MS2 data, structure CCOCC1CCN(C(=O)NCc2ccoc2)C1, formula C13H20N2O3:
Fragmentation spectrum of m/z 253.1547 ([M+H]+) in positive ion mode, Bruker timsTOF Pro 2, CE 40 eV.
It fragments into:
weak (0-5%): 67.0552 85.0658 128.0710
medium (5-30%): 82.0658 130.1232
strong (30-100%): 81.0342 84.0815
Collision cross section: 158.7
